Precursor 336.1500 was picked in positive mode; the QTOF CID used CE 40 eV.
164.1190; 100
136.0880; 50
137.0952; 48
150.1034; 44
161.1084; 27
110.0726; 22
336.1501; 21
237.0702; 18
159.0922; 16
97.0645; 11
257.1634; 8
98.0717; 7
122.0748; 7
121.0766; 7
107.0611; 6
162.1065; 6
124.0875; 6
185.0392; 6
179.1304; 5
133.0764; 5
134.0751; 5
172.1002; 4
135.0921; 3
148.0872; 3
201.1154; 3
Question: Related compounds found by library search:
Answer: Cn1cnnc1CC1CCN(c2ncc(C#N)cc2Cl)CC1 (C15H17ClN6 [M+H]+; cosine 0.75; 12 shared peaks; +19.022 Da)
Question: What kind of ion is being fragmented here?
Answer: [M+H]+
Question: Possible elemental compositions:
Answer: C11H24ClF2N3O4 (+1.1 ppm), C12H19F6N3O (-1.5 ppm), C15H27ClNO3P (+3.0 ppm), C15H21N5O2S (+3.4 ppm), C11H25Cl2F2N5 (-8.3 ppm); 45 CHNOPSFCl formulas within 10 ppm
Question: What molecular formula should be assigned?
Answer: C15H21N5O2S
Question: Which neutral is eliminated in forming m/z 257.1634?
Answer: CH3O2S
Question: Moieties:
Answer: sulfone, pyridine, piperidine
Question: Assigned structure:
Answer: Cn1cnnc1CC1CCN(c2ccc(S(C)(=O)=O)cn2)CC1
